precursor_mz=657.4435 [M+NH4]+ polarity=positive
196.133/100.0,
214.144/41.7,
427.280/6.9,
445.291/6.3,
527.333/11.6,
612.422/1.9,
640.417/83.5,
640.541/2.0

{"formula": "C33H57N3O9", "groups": "lactone, lactam", "smiles": "CC(C)C1OC(=O)C(C(C)C)N(C)C(=O)C(C(C)C)OC(=O)C(C(C)C)N(C)C(=O)C(C(C)C)OC(=O)C(C(C)C)N(C)C1=O", "name": "Enniatin B", "reported_from": "Fusarium acuminatum, Gibberella tricincta and others", "instrument": "Orbitrap ID-X", "collision_energy": "NCE 20%"}
